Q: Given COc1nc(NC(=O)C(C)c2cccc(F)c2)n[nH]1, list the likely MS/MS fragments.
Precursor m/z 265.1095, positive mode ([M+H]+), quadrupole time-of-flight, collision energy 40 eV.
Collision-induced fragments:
mz,intensity
100.0388,52
103.0551,13
115.0623,100
123.0622,16
Collision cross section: 251.6
